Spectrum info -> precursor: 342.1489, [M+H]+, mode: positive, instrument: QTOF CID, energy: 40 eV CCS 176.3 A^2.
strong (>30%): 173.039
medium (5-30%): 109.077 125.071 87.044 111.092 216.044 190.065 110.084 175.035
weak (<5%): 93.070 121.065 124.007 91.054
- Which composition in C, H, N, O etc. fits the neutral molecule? C15H23N3O4S
- Substructures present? ester, methoxy, sulfonamide, pyrazole
- Best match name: methyl 3-(1,3,5-trimethyl-1H-pyrazole-4-sulfonamido)bicyclo[2.2.1]heptane-2-carboxylate
- What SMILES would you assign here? COC(=O)C1C2CCC(C2)C1NS(=O)(=O)c1c(C)nn(C)c1C
